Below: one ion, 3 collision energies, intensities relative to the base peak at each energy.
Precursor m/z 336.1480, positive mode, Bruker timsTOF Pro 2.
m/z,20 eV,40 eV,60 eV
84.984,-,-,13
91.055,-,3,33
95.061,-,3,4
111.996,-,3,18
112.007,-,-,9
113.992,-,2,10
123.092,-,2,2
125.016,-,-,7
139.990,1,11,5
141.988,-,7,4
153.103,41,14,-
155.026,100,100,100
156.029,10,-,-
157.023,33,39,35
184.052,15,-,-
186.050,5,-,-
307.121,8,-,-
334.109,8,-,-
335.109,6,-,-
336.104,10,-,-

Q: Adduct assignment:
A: [M+H]+
Q: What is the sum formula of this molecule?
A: C17H22ClN3O2
Q: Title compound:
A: rac-[(2-chloro-4-methoxyphenyl)methyl]({[(2R,3S)-2-(1-methyl-1H-pyrazol-4-yl)oxolan-3-yl]methyl})amine
Q: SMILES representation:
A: COc1ccc(CNCC2CCOC2c2cnn(C)c2)c(Cl)c1
